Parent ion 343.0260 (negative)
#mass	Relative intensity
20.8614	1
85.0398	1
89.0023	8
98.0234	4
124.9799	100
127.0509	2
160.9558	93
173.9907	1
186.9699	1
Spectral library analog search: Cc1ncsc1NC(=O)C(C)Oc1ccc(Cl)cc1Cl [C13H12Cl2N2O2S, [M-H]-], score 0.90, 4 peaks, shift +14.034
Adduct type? [M-H]-
Formula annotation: C14H14Cl2N2O4
Assign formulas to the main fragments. 160.9558 C6H3Cl2O-; 124.9799 C6H2ClO-; 98.0234 C4H4NO2-; 89.0023 C6HO-
What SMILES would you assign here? CC(Oc1ccc(Cl)c(Cl)c1)C(=O)N1CC2(CNC(=O)O2)C1
Which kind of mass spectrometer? Bruker timsTOF Pro 2
Collision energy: 60 eV
CCS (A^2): 175.6
